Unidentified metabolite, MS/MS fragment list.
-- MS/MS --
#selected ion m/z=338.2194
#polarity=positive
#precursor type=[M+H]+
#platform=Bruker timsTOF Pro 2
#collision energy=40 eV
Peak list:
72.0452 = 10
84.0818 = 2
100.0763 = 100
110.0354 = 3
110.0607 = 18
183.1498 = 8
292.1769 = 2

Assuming [M+H]+, what neutral mass results? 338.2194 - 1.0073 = 337.2121 Da.
Formula: C16H27N5O3, +2.2 ppm, RDBE 6 (one of 16 candidates at 10 ppm).
Identify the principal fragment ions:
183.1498 C10H19N2O+, loss of C6H9N3O2
110.0607 C6H8NO+, loss of C10H20N4O2
110.0354 C4H4N3O+, loss of C12H24N2O2
100.0763 C5H10NO+, loss of C11H18N4O2
72.0452 C3H6NO+, loss of C13H22N4O2
Substructures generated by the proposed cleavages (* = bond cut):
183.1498 *C1CCN(C(=O)N(CC)CC)CC1
110.0607 *C(=O)N1CCC(*)CC1
110.0354 *C(=O)c1ncn(*)c1N
100.0763 *C(=O)N(CC)CC
Correct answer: CCN(CC)C(=O)N1CCC(n2cnc(C(=O)OCC)c2N)CC1 with formula C16H27N5O3
